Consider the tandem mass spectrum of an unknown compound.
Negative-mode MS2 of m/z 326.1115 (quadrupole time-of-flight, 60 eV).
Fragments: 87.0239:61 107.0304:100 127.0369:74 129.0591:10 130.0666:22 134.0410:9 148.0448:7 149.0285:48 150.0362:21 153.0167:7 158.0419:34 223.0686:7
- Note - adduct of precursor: [M-H]-
- Neutral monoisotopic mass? 327.1183
- Determine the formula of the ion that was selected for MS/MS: C18H14F2N3O-
- Interpreted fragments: 127.0369 C7H5F2-; 107.0304 C7H4F-; 87.0239 C7H3-
- Which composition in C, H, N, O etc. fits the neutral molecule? C18H15F2N3O
- Calc. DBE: 12
- Top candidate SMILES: Cc1ccccc1-n1nccc1NC(=O)Cc1ccc(F)cc1F
